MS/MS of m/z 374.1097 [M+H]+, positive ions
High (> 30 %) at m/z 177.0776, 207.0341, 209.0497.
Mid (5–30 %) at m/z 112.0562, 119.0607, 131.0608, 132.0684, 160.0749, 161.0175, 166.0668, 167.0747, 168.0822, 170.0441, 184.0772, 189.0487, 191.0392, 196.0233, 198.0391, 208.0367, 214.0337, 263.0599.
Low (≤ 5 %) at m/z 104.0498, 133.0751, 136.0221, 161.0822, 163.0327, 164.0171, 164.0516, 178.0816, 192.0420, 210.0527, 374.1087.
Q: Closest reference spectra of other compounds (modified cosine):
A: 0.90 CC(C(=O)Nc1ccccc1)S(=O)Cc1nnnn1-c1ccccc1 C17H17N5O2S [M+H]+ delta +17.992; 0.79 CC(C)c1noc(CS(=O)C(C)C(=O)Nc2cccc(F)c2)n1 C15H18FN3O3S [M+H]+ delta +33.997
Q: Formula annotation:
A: C17H16FN5O2S
Q: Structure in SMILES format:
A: CC(C(=O)Nc1ccccc1F)S(=O)Cc1nnnn1-c1ccccc1
Q: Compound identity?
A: N-(2-fluorophenyl)-2-[(1-phenyl-1H-1,2,3,4-tetrazol-5-yl)methanesulfinyl]propanamide
Q: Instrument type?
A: Bruker timsTOF Pro 2
Q: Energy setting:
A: 20 eV
Q: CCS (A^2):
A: 178.7
